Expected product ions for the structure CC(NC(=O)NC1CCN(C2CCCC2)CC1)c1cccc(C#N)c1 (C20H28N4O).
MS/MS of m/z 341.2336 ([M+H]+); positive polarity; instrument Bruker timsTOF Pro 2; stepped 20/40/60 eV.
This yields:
30-100%: 152.144 [C10H18N+]	341.234 [C20H29N4O+]. 5-30%: 84.081 [C5H10N+]	127.087 [C6H11N2O+]	169.170 [C10H21N2+]	195.150 [C11H19N2O+]. 0-5%: 101.108 [C5H13N2+]	130.065 [C9H8N+].
CCS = 183.0
